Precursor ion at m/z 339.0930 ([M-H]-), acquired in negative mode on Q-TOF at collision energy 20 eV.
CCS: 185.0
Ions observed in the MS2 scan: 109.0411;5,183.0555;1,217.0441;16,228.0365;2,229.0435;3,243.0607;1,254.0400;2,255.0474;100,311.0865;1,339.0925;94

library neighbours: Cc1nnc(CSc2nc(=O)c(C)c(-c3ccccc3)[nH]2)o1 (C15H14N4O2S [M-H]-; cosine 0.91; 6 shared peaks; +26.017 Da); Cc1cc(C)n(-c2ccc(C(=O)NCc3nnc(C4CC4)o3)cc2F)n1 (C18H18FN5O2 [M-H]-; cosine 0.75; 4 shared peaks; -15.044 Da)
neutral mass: 340.0994
candidate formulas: C14H23ClFO4P (-1.1 ppm), C17H13F5N2 (+1.1 ppm), C17H16N4O2S (+2.6 ppm); 90 CHNOPSFCl formulas within 10 ppm
formula: C17H16N4O2S
fragments: 217.0441 C11H9N2OS-; 109.0411 C5H5N2O-
name: 2-{[(5-cyclopropyl-1,3,4-oxadiazol-2-yl)methyl]sulfanyl}-5-methyl-6-phenyl-1,4-dihydropyrimidin-4-one
smiles: Cc1c(-c2ccccc2)[nH]c(SCc2nnc(C3CC3)o2)nc1=O
